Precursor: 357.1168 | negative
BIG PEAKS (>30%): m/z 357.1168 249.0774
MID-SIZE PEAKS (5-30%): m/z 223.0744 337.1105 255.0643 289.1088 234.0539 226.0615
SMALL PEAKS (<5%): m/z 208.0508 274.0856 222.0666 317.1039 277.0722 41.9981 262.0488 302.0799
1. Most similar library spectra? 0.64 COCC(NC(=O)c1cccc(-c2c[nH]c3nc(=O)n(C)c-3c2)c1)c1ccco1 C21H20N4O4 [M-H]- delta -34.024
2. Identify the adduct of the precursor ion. [M-H]-
3. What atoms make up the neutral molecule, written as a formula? C18H16F2N4O2
4. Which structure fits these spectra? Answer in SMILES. Cn1c(=O)[nH]c2ncc(-c3cccc(C(=O)NC4(C(F)F)CC4)c3)cc21
5. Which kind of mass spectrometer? Orbitrap ID-X
6. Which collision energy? NCE 20/45/60 merged
